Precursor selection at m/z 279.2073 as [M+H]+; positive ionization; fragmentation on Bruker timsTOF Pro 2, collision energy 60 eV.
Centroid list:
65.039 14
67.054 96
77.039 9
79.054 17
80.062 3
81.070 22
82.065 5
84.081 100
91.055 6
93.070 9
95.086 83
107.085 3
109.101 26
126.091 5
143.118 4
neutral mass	278.1994
precursor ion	C16H27N2O2+
fragments	109.101 C8H13+, 95.086 C7H11+, 84.081 C5H10N+, 81.070 C6H9+, 67.054 C5H7+
diagnostic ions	84.081 = tetrahydropyridinium (piperidine type)
formula	C16H26N2O2
rdbe	5
groups	amide; piperidine
smiles	CC(=O)NC1CCN(C(=O)CC2CC3CCC2C3)CC1
